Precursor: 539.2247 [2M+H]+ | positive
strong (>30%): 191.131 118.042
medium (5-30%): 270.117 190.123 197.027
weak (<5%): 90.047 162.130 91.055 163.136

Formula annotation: C13H19NO3S
Key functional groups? amide, sulfone, benzene ring
Top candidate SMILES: O=S(C)(=O)Cc1ccc(C(=O)N(CC)CC)cc1
Instrument: Bruker timsTOF Pro 2
Which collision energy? 60 eV
CCS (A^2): 216.4
